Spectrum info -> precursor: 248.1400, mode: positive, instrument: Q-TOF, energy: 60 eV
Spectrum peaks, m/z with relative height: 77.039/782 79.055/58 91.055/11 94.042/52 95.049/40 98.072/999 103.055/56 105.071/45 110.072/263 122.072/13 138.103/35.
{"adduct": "[M+H]+", "formula": "C13H17N3O2", "groups": "alcohol; benzene ring", "smiles": "Cc1nc(C)n(CC(O)COc2ccccc2)n1", "name": "1-(3,5-dimethyl-1H-1,2,4-triazol-1-yl)-3-phenoxypropan-2-ol"}
